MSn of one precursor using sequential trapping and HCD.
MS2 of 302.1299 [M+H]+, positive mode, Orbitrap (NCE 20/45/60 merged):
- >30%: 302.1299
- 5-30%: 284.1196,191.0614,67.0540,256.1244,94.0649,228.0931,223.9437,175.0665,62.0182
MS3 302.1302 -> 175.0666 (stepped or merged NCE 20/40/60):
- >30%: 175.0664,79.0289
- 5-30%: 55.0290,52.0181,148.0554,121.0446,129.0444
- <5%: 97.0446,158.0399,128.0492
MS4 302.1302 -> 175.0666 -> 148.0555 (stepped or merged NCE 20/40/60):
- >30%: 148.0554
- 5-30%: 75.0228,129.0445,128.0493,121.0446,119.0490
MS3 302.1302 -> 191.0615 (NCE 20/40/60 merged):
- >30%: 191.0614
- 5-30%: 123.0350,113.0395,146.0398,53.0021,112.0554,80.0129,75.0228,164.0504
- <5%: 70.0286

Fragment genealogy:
C16H17FN3O2+ -(C6H9NO2)-> C10H8FN2+ -(CHN)-> C9H7FN+
1. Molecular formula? C16H16FN3O2
2. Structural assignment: O=C(O)C1CCCN(c2ccc(-c3ccc(F)cc3)nn2)C1
